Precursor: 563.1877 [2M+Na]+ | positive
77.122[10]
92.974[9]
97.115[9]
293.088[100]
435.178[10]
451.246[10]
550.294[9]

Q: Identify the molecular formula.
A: C15H14N2O3
Q: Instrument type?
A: Bruker timsTOF Pro 2
Q: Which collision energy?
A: stepped 20/40/60 eV
Q: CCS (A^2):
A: 221.2
